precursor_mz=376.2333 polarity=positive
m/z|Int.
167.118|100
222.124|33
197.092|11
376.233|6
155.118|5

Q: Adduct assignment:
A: [M+H]+
Q: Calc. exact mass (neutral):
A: 375.2270
Q: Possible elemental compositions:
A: C14H30ClN9O (-0.4 ppm), C15H33F3N3O2P (-0.6 ppm), C19H32ClF2N3 (+2.0 ppm), C19H29N5O3 (-2.7 ppm); 15 CHNOPSFCl formulas within 5 ppm
Q: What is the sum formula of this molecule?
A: C19H29N5O3
Q: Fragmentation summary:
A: 222.124 C11H16N3O2+; 167.118 C9H15N2O+; 155.118 C8H15N2O+
Q: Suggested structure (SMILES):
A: COCCn1nc(C)c(CN(C)C(=O)c2n[nH]c3c2CC(C)OC3C)c1C
Q: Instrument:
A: Orbitrap ID-X
Q: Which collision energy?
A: NCE 20%
